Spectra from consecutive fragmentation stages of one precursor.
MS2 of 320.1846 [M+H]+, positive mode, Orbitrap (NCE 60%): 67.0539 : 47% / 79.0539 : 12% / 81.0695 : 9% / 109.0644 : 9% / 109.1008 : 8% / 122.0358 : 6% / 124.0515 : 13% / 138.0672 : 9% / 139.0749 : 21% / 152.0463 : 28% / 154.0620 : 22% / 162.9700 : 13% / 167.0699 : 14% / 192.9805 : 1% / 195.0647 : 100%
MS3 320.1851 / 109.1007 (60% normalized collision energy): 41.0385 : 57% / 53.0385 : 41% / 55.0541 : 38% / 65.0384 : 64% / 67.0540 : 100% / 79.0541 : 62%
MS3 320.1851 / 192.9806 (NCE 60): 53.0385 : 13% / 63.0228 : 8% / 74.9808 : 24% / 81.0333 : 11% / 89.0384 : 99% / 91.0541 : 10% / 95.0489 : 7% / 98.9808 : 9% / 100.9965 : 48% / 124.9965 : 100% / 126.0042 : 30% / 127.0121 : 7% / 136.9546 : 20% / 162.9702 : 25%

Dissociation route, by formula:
C18H26NO4+, minus C10H13NO4 gives C8H13+
formula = C18H25NO4
smiles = C1=C(CCNC(=O)c2cc(OC)c(OC)c(OC)c2)CCCC1
